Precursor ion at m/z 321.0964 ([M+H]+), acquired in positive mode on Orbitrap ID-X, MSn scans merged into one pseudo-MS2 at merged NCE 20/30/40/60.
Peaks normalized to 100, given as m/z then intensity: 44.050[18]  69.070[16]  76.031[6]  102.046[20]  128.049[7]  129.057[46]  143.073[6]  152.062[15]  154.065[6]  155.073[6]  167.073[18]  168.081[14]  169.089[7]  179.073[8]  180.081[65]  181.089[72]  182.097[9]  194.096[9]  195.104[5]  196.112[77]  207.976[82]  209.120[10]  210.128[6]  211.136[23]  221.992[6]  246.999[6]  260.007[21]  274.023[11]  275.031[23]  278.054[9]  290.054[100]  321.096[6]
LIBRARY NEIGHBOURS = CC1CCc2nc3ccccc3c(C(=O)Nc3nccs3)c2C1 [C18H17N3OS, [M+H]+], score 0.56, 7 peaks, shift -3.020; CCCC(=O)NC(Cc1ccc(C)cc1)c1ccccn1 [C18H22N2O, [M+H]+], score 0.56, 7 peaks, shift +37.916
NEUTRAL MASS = 320.0888
FORMULA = C16H21BrN2
RDBE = 7
CLASS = Indoles and derivatives / Tryptamines and derivatives
NP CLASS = Alkaloids / Tryptophan alkaloids
GROUPS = secondary amine; benzene ring; indole; aryl bromide
NAME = desformylflustrabromine
SMILES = C=CC(C)(C)c1[nH]c2cc(Br)ccc2c1CCNC
REPORTED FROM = Flustra foliacea
